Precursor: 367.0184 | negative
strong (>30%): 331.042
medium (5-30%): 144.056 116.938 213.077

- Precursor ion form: [M+Cl]-
- From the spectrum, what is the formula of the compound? C15H13ClN4OS
- Write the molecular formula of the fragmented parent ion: C15H13Cl2N4OS-
- Compute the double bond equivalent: 11
- Annotation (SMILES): c1cc(-c2ccn(CCNC(=O)c3ccc(Cl)s3)n2)ccn1
- MS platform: Orbitrap ID-X
- Which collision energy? 20% (normalized)
